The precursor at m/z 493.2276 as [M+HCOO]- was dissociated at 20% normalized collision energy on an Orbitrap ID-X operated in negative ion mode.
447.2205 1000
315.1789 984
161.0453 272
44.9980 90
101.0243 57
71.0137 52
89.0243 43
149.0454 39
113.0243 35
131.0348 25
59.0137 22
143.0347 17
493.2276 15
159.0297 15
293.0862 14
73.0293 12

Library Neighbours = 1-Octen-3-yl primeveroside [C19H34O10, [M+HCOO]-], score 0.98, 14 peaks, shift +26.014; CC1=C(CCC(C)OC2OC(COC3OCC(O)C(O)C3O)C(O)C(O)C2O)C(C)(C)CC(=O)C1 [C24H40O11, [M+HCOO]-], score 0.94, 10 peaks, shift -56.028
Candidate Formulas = C24H34FN2O3P (+0.6 ppm), C14H32F3N8O3P (+1.5 ppm), C21H36O10 (-3.2 ppm); 73 CHNOPSFCl formulas within 5 ppm
Formula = C21H36O10
Class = Lipids and lipid-like molecules > Fatty Acyls > Fatty acyl glycosides
Np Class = Terpenoids / Monoterpenoids
Name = (R)-Linalyl beta-vicianoside
Smiles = C=CC(C)(CCC=C(C)C)OC1OC(COC2OCC(O)C(O)C2O)C(O)C(O)C1O
Reported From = Vincetoxicum mongolicum
